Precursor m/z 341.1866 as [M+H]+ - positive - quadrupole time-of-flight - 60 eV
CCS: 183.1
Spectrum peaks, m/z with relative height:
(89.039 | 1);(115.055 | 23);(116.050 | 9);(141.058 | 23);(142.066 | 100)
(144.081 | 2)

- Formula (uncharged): C20H24N2O3
- Common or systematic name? rac-(2R,3S)-2-{1-[(quinolin-6-yl)methyl]piperidin-4-yl}oxolane-3-carboxylic acid
- Putative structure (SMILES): O=C(O)C1CCOC1C1CCN(Cc2ccc3ncccc3c2)CC1
